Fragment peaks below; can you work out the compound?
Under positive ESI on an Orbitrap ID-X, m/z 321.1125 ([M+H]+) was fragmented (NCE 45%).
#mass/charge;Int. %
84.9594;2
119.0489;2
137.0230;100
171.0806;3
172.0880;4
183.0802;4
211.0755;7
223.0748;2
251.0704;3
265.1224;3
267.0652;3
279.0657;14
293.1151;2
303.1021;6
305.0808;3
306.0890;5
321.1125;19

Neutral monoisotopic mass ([M+H]+): 321.1125 - 1.0073 = 320.1052 Da
At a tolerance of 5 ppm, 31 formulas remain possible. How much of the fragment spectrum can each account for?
C12H18ClFN4O3 +0.2 ppm, 94%
C11H18FN4O4P +0.8 ppm, 97%
C20H16O4 +1.1 ppm, 97%
C13H22ClN2O3P -1.4 ppm, 92%
C10H14F2N6O4 +2.4 ppm, 97%
Tie-break: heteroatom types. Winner C20H16O4 (+1.1 ppm, RDBE 13); runner-up C10H14F2N6O4 needs more element kinds.
Assign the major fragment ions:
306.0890 C19H14O4+, loss of a methyl radical (CH3)
305.0808 C19H13O4+, loss of CH4
303.1021 C20H15O3+, loss of water (H2O)
279.0657 C17H11O4+, loss of C3H6
211.0755 C14H11O2+, loss of C6H6O2
Possible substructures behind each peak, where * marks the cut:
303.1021 *c1ccc2c(=O)c(-c3ccc4c(c3)C=CC(C)(C)O4)coc2c1
279.0657 *C=Cc1cc(-c2coc3cc(O)ccc3c2=O)ccc1O*
What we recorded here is Corylin, with formula C20H16O4 and SMILES CC1(C)C=Cc2cc(-c3coc4cc(O)ccc4c3=O)ccc2O1.
From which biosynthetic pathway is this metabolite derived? Shikimates and Phenylpropanoids; Isoflavonoids
Source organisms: Cullen corylifolium, Erythrina sigmoidea and 3 more
